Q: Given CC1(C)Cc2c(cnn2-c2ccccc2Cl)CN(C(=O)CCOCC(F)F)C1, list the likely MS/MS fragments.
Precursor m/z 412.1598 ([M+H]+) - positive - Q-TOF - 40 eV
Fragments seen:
<pre>
> 412.160 = 100.0% "C20H25ClF2N3O2+"
> 205.053 = 88.0% "C11H10ClN2+"
> 276.126 = 58.1% "C15H19ClN3+"
> 170.084 = 50.9%
> 233.084 = 38.4% "C13H14ClN2+"
</pre>
Collision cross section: 185.7
